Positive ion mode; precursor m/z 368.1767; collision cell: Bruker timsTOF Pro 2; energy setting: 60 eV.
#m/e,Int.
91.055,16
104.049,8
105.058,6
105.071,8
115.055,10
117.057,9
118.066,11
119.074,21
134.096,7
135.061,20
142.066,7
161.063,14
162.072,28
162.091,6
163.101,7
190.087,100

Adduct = [M+H]+
Candidate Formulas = C21H22FN3O2 (-0.5 ppm), C9H25F3N7O3P (-3.9 ppm), C14H27FN3O5P (+6.0 ppm), C13H26F5N3OS (-6.1 ppm); 56 CHNOPSFCl formulas within 10 ppm
Formula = C21H22FN3O2
Fragments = 190.087 C11H12NO2+; 162.072 C10H9FN+; 161.063 C10H8FN+; 142.066 C10H8N+; 134.096 C9H12N+; 118.066 C8H8N+; 117.057 C8H7N+; 104.049 C7H6N+
Groups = amide; aniline nitrogen; benzene ring; indole; morpholine; aryl fluoride
Smiles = O=C(NCCc1c[nH]c2cc(F)ccc12)c1ccc(N2CCOCC2)cc1
